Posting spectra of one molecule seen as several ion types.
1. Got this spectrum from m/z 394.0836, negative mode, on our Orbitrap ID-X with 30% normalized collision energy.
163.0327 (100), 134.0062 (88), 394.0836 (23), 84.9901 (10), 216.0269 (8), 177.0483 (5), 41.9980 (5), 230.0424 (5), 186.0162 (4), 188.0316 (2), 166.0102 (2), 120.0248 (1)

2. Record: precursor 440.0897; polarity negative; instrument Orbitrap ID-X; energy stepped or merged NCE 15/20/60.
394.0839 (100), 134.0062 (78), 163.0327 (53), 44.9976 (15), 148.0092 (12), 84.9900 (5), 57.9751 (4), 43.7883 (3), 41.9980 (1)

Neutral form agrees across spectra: 395.0909 from 394.0836 as [M-H]-; 395.0915 from 440.0897 as [M+HCOO]-.
{"formula": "C18H16F3N3O2S", "fragments": "from the [M-H]- precursor, 84.9901 CF3O-, 41.9980 CNO-", "smiles": "CN(CC(=O)NCc1ccc(OC(F)(F)F)cc1)c1nc2ccccc2s1"}
